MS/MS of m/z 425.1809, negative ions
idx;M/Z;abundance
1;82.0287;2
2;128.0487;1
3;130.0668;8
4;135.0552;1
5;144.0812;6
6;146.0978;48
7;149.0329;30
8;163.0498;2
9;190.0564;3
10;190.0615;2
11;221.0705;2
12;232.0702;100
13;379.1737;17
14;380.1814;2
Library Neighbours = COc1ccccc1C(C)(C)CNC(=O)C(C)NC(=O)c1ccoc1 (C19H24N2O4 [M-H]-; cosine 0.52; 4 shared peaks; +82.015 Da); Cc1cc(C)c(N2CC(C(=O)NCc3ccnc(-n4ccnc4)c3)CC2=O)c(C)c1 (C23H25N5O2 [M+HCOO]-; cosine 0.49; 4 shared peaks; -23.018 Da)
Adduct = [M+HCOO]-
Formula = C19H23F3N4O
Groups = amide, aniline nitrogen, benzene ring, pyrazole, trifluoromethyl
Smiles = CC1CCc2ccccc2N1CCC(=O)NCc1cn(C)nc1C(F)(F)F
Instrument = Bruker timsTOF Pro 2
Collision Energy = 40 eV
Ccs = 199.8
